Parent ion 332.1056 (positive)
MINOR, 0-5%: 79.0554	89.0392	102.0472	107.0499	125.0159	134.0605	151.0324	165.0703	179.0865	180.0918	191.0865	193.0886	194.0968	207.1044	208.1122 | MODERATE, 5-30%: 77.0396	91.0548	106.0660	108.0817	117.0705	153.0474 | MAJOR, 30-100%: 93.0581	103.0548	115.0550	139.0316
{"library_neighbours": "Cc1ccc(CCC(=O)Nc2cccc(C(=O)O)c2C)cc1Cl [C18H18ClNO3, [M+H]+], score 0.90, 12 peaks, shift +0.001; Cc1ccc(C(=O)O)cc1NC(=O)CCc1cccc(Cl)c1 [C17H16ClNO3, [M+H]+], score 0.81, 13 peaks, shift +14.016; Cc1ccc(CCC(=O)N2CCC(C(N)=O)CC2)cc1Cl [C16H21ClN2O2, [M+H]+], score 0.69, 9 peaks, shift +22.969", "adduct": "[M+H]+", "formula": "C18H18ClNO3", "diagnostic_ions": "91.0548 = benzyl/tropylium; 77.0396 = phenyl", "groups": "carboxylic acid; amide; benzene ring; aryl chloride", "smiles": "OC(=O)c1ccc(C)c(NC(=O)CCc2ccc(C)c(Cl)c2)c1", "instrument": "Bruker timsTOF Pro 2", "collision_energy": "60 eV", "ccs": "177.8"}
